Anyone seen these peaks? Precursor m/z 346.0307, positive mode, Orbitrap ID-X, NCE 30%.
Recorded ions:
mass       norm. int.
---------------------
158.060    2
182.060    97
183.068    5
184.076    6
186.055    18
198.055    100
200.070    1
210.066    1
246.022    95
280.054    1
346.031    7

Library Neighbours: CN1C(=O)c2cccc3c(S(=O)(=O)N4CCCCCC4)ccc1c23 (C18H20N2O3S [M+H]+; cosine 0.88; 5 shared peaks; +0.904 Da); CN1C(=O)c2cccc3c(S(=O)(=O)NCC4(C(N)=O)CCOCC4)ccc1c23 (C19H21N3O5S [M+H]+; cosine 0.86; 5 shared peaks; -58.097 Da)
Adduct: [M+H]+
Candidate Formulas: C8H12ClF4NO7 (-1.2 ppm), C15H11N3O3S2 (-2.2 ppm), C10H14F2NO6PS (-3.8 ppm); 61 CHNOPSFCl formulas within 5 ppm
Formula: C15H11N3O3S2
Fragments: 246.022 C12H8NO3S+; 184.076 C12H10NO+; 183.068 C12H9NO+; 182.060 C12H8NO+
Groups: lactam, sulfonamide, benzene ring, thiazole
Smiles: CN1C(=O)c2cccc3c(S(=O)(=O)Nc4nccs4)ccc1c23
